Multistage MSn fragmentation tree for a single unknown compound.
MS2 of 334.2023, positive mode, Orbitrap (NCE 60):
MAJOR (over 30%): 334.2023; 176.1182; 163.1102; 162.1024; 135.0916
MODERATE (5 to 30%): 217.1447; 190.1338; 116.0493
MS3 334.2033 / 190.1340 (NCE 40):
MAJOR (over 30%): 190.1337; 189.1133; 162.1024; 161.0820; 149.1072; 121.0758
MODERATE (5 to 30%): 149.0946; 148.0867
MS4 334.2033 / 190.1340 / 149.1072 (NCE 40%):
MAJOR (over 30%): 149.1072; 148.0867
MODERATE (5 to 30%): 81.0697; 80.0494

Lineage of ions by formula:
C20H24N5+, minus C9H8N2 gives C11H16N3+, minus C2H3N gives C9H13N2+
adduct: [M+H]+
formula: C20H23N5
smiles: Cc1nc2c(c(N3CCN(Cc4ccc(C#N)cc4)CC3)n1)CCC2
